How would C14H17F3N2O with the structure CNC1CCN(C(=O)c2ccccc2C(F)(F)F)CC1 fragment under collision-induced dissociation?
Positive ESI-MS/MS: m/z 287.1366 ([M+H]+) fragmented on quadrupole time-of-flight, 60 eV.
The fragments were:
173.021,14%(C8H4F3O+)  145.026,100%(C7H4F3+)  130.029,3%(C8H4NO+)  125.020,3%(C7H3F2+)  95.029,7%
